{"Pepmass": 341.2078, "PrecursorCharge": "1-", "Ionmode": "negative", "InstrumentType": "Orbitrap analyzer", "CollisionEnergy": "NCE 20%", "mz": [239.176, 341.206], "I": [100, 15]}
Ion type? [M-H]-. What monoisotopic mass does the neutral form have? 342.2155. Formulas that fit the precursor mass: C17H30N2O5 (-1.2 ppm), C23H28F2 (-2.4 ppm), C10H30N8O3S (-3.2 ppm), C17H33ClF2O2 (+4.0 ppm), C16H33F2O3P (+4.5 ppm); 14 CHNOPSFCl formulas within 5 ppm. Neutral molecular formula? C17H30N2O5. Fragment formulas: 239.176 C13H23N2O2-. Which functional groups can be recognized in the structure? ester; amide; epoxide. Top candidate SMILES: CCOC(=O)C1OC1C(=O)NC(CC(C)C)C(=O)NCCC(C)C. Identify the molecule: Aloxistatin.
